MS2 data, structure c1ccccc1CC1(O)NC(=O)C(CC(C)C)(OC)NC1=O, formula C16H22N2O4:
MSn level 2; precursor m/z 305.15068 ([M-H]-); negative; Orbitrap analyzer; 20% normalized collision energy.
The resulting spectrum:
41.99820 5
127.08728 2
137.07179 13
154.07445 3
155.08226 5
182.06914 35
202.12311 4
229.13361 9
230.11768 100
237.14870 13
255.11289 7
273.12311 40
